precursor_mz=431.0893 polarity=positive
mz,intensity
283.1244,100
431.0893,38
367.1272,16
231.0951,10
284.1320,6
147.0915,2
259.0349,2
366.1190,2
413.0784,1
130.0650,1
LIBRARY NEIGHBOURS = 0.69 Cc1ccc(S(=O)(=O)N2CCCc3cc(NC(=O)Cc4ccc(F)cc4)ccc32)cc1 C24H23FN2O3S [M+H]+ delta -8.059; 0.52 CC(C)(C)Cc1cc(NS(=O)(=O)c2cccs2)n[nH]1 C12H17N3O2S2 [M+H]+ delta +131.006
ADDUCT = [M+H]+
NEUTRAL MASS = 430.0821
FORMULA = C21H19FN2O3S2
PRECURSOR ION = C21H20FN2O3S2+
FRAGMENTS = 284.1320 C17H17FN2O+, 283.1244 C17H16FN2O+
SMILES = O=C(Cc1ccc(F)cc1)Nc1ccc2c(c1)N(S(=O)(=O)c1cccs1)CCC2
INSTRUMENT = Orbitrap ID-X
COLLISION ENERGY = 20% (normalized)
